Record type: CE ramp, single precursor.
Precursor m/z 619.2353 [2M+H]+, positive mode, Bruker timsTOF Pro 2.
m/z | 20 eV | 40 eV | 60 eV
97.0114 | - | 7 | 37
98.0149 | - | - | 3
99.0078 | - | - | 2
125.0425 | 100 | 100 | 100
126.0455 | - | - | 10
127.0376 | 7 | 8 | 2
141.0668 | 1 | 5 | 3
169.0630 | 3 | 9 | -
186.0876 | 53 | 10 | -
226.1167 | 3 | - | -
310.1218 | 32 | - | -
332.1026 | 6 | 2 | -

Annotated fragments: 310.1218 C14H20N3O3S+; 186.0876 C7H12N3O3+; 125.0425 C7H9S+; 97.0114 C5H5S+. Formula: C14H19N3O3S. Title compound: N-(prop-2-en-1-yl)-N'-({[1-(thiophen-2-yl)propyl]carbamoyl}methyl)ethanediamide. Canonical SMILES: C=CCNC(=O)C(=O)NCC(=O)NC(CC)c1cccs1.
